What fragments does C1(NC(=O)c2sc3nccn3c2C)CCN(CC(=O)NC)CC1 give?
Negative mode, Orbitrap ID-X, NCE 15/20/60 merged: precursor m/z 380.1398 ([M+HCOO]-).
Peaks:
tall (> 30 %)	334.1344 [C15H20N5O2S-] 196.1086 [C9H14N3O2-] 97.9939
medium (5–30 %)	139.0875 [C7H11N2O-] 137.0173 [C6H5N2S-] 44.9977 41.9981 [CNO-]
